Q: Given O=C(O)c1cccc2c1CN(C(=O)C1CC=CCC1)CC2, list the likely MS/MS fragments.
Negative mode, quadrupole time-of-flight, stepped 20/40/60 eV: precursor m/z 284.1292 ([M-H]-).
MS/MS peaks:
m/z (Th);RA;assignment
284.1299;1.00;C17H18NO3-
240.1396;0.76;C16H18NO-
130.0662;0.10;C9H8N-
103.0556;0.06;C8H7-
147.0450;0.04;C9H7O2-
198.1287;0.04;C14H16N-
132.0819;0.04;C9H10N-
158.0609;0.03;C10H8NO-
238.1237;0.02;C16H16NO-
